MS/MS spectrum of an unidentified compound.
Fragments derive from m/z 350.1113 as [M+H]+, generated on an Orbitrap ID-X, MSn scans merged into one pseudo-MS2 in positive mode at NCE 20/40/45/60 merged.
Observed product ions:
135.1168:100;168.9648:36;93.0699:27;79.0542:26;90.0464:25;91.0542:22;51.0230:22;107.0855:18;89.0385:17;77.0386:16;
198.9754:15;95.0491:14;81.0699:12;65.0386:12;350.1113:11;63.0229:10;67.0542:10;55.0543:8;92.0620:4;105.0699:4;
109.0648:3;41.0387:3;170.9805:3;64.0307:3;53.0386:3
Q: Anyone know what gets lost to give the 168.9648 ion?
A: C11H19NO
Q: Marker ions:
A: 91.0542 = benzyl/tropylium, 77.0386 = phenyl
Q: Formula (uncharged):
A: C18H24BrNO
Q: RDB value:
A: 7
Q: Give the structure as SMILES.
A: N(Cc1cc(Br)ccc1OC)C12CC3CC(CC(C3)C1)C2
Q: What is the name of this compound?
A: ABMA
